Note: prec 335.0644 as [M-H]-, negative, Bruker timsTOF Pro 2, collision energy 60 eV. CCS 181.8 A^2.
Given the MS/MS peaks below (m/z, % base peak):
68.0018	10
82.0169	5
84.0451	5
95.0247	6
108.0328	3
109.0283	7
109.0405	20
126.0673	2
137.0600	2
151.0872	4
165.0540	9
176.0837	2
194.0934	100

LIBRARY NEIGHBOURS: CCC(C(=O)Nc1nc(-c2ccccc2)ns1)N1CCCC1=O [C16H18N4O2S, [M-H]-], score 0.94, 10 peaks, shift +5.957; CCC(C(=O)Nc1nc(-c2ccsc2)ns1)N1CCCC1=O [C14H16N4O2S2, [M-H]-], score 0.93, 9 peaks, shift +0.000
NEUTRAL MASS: 336.0715
CANDIDATE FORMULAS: C14H16N4O2S2 (+0.6 ppm), C14H8N8O3 (-0.8 ppm), C14H13F5N2S (-0.8 ppm); 111 CHNOPSFCl formulas within 10 ppm
FORMULA: C14H16N4O2S2
RDBE: 9
GROUPS: amide; lactam; thiophene
SMILES: CCC(C(=O)Nc1nc(-c2cccs2)ns1)N1CCCC1=O
NAME: 2-(2-oxopyrrolidin-1-yl)-N-[3-(thiophen-2-yl)-1,2,4-thiadiazol-5-yl]butanamide
